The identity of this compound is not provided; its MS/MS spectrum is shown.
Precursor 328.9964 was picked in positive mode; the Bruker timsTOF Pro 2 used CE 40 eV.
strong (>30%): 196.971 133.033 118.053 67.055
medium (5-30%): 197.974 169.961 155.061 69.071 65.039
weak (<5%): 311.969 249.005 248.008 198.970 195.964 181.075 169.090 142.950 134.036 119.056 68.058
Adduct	[M+H]+
Formula	C12H13BrN2O2S
Groups	aniline nitrogen; nitrile; benzene ring; aryl bromide
Smiles	N#Cc1cc(Br)ccc1NC1CCCS(=O)(=O)C1
Name	5-bromo-2-[(1,1-dioxo-1lambda6-thian-3-yl)amino]benzonitrile
